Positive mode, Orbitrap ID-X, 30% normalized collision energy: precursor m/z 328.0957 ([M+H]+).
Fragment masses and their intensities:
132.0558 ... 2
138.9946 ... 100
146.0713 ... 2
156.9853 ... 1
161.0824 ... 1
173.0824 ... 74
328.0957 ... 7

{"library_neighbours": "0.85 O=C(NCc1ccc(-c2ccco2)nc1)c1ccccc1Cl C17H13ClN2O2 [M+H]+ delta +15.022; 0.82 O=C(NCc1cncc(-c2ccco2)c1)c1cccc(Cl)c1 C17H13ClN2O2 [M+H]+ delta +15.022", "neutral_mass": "327.0887", "formula": "C16H14ClN5O", "smiles": "c1(Cl)ccccc1C(=O)NCc1nccnc1-c1cnn(C)c1"}
